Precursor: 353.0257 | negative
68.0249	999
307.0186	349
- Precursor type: [M+HCOO]-
- What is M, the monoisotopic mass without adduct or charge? 308.0273
- Best-fit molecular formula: C12H13BrN4O
- Write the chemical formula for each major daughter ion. 307.0186 C12H12BrN4O-; 68.0249 C2H2N3-
- Structural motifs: amide, benzene ring, aryl bromide
- Proposed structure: n1cncn1CC(C)C(=O)Nc1ccc(Br)cc1
- Which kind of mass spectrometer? Orbitrap ID-X, MSn scans merged into one pseudo-MS2
- Collision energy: stepped or merged NCE 15/20/40/60
